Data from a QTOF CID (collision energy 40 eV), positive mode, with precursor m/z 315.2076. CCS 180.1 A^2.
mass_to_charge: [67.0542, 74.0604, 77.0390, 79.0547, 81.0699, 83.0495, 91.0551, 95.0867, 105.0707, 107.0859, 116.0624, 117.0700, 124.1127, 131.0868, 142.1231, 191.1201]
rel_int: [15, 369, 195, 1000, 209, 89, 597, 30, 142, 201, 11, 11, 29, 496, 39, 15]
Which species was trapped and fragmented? [M+H]+. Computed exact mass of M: 314.1994. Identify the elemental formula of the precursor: C19H27N2O2+. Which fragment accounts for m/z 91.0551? C7H7+. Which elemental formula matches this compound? C19H26N2O2. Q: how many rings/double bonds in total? 8. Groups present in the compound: urea; benzene ring. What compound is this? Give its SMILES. O=C(NCc1ccc2c(c1)CCC2)NC1CCOC(C2CC2)C1.
